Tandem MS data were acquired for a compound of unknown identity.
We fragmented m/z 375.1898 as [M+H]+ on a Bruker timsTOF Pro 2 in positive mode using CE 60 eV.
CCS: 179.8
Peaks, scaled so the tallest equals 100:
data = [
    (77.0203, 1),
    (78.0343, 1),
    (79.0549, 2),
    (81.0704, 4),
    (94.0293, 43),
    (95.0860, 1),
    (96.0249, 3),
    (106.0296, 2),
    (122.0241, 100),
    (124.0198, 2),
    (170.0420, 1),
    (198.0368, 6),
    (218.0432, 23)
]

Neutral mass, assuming [M+H]+: 375.1898 - 1.0073 = 374.1825 Da.
Taking C18H25F3N2O3 from the 76 candidates at 10 ppm (+2.1 ppm error, RDBE 6).
With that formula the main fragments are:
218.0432 C9H7F3NO2+, loss of C9H19NO
122.0241 C6H4NO2+, loss of C12H22F3NO
81.0704 C6H9+, loss of C12H17F3N2O3
Possible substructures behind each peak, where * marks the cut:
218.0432 *C(=O)c1cccnc1OC(C)C(F)(F)F
122.0241 *Oc1ncccc1C(*)=O
81.0704 *C1(*)CCCCC1
Structure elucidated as c1ccc(C(=O)NCC2(CCO)CCCCC2)c(OC(C)C(F)(F)F)n1; its formula is C18H25F3N2O3.
